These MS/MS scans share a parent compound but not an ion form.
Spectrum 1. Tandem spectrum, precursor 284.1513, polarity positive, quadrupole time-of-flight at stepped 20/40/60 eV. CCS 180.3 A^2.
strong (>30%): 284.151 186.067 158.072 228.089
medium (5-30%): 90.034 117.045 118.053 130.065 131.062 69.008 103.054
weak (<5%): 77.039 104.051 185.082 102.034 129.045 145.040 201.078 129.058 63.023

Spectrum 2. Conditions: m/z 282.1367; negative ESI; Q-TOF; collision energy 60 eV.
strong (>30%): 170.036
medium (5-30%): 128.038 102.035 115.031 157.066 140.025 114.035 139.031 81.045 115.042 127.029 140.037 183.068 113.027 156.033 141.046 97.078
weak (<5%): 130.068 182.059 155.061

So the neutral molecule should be 283.1440 from 284.1513 as [M+H]+; 283.1440 from 282.1367 as [M-H]-.
{"formula": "C15H17N5O", "fragments": "from the [M+H]+ precursor, 228.089 C11H10N5O+; 158.072 C9H8N3+; 118.053 C7H6N2+; 117.045 C7H5N2+; 69.008 C2HN2O+", "smiles": "Cc1nnc(-c2ccc(-c3nc(C(C)(C)C)no3)cc2)[nH]1"}
